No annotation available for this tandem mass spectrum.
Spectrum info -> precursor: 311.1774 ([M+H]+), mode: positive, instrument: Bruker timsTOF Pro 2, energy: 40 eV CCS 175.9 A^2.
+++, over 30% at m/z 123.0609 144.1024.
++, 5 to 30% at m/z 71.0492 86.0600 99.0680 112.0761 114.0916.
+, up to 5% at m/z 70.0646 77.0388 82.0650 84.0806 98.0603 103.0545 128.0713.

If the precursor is [M+H]+, then M = 311.1774 - 1.0073 = 310.1701 Da.
Even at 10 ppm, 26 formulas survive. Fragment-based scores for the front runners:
C13H24F2N2O4 -0.9 ppm, 75%
C16H23FN2O3 +2.7 ppm, 97%
C16H26N2O2S -4.4 ppm, 77%
C19H22N2O2 +6.4 ppm, 77%
C9H20F2N8O2 +7.7 ppm, 75%
In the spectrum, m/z 123.0609 is attributed to C8H8F+ from C16H23FN2O3, which C19H22N2O2 cannot reproduce.
Scoring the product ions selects C16H23FN2O3 (mass error +2.7 ppm, RDBE 6).
What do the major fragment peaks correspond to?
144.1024 C7H14NO2+, loss of C9H10FNO
123.0609 C8H8F+, loss of C8H16N2O3
114.0916 C6H12NO+, loss of C10H12FNO2
112.0761 C6H10NO+, loss of C10H14FNO2
99.0680 C5H9NO+, loss of C11H15FNO2
86.0600 C4H8NO+, loss of C12H16FNO2
71.0492 C4H7O+, loss of C12H17FN2O2
Portions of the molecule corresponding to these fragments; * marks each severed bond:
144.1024 *CN1CCOCC1COC
123.0609 *Cc1ccc(C)c(F)c1
114.0916 *CC1COCCN1C*
112.0761 *CC1COCCN1C*
The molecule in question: N-[(3-fluoro-4-methylphenyl)methyl]-2-[3-(methoxymethyl)morpholin-4-yl]acetamide (C16H23FN2O3), SMILES C1CN(CC(=O)NCc2ccc(C)c(F)c2)C(COC)CO1.
